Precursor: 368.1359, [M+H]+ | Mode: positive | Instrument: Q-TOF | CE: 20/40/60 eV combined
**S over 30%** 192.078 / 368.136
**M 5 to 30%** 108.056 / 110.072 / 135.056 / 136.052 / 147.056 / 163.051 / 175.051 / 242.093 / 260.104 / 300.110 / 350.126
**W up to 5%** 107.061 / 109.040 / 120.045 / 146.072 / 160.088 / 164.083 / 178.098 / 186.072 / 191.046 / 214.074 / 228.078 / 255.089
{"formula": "C18H17N5O4", "smiles": "O=C(CCc1nc(-c2ccoc2)no1)Nc1ccc(NC(=O)C2CC2)nc1"}
